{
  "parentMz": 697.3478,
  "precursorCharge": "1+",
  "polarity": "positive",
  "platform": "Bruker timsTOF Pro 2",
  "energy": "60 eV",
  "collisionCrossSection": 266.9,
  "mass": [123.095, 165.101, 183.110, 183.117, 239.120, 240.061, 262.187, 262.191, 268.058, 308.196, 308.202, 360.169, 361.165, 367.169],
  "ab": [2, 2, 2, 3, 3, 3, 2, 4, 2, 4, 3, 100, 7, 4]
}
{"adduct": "[2M+Na]+", "neutral_mass": "337.1790", "formula": "C20H23N3O2", "smiles": "CN(C(=O)c1cccc(NCC(=O)NCC2CC2)c1)c1ccccc1", "name": "3-({[(cyclopropylmethyl)carbamoyl]methyl}amino)-N-methyl-N-phenylbenzamide"}
